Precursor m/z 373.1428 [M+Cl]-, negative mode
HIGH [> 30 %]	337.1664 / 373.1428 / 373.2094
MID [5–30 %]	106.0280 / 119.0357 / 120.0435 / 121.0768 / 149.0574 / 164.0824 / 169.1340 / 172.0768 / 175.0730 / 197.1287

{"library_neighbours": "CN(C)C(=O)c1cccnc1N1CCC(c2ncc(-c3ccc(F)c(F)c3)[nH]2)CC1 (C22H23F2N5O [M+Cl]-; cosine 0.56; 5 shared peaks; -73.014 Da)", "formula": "C19H22N4O2", "smiles": "O=C(NC(CO)Cc1c[nH]c2ccccc12)C1CCc2nccn2C1", "instrument": "Orbitrap ID-X, MSn scans merged into one pseudo-MS2", "collision_energy": "stepped or merged NCE 15/20/40/60"}
